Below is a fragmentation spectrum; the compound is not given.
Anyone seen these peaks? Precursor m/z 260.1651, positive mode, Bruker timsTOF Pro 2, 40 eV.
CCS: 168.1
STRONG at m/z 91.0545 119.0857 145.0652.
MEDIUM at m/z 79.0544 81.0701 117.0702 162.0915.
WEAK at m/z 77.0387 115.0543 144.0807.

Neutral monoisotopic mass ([M+H]+): 260.1651 - 1.0073 = 259.1578 Da
7 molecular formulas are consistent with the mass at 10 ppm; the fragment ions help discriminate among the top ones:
C9H21N7S -0.4 ppm, 72%
C16H21NO2 +2.3 ppm, 100%
C6H19F2N7O2 +3.8 ppm, 72%
C11H22ClN5 +5.6 ppm, 34%
C9H18FN7O +8.2 ppm, 93%
Result: C16H21NO2 explains the most MS/MS signal at +2.3 ppm, RDBE 7.
Explained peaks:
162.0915 C10H12NO+, loss of C6H10O
145.0652 C10H9O+, loss of C6H13NO
144.0807 C10H10N+, loss of C6H12O2
119.0857 C9H11+, loss of C7H11NO2
117.0702 C9H9+, loss of C7H13NO2
115.0543 C9H7+, loss of C7H15NO2
91.0545 C7H7+, loss of C9H15NO2; benzyl/tropylium
81.0701 C6H9+, loss of C10H13NO2
79.0544 C6H7+, loss of C10H15NO2
Candidate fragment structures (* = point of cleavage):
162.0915 *NC(=O)c1ccc2c(c1)CCC2
145.0652 *C(=O)c1ccc2c(c1)CCC2
119.0857 *c1ccc2c(c1)CCC2
117.0702 *c1ccc2c(c1)CCC2
Spectrum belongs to N-(4-hydroxycyclohexyl)-2,3-dihydro-1H-indene-5-carboxamide (C16H21NO2); structure given as O=C(NC1CCC(O)CC1)c1ccc2c(c1)CCC2.
